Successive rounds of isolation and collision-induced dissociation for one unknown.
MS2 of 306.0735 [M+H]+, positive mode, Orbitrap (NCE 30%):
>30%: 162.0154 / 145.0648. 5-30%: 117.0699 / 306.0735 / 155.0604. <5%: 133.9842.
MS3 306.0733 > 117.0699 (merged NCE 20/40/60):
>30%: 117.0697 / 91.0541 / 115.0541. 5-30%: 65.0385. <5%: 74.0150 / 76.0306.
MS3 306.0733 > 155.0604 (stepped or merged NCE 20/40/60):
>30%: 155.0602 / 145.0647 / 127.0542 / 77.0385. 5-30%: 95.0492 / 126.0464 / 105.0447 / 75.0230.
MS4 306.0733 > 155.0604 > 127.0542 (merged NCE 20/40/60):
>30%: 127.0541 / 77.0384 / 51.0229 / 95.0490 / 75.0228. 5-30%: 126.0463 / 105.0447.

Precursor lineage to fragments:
C14H16N3OS2+ -(C5H7N3OS2)-> C9H9+
- Anyone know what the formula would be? C14H15N3OS2
- Assigned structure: CCSc1nnc(NC(=O)C2CC2c2ccccc2)s1
